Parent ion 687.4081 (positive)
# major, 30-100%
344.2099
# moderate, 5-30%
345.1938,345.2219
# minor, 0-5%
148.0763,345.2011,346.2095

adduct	[2M+H]+
formula	C18H25N5O2
smiles	OC1CC(c2nncn2C)CC1CNC(=O)c1cc[nH]c1C1CCC1
instrument	Bruker timsTOF Pro 2
collision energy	20 eV
ccs	257.4
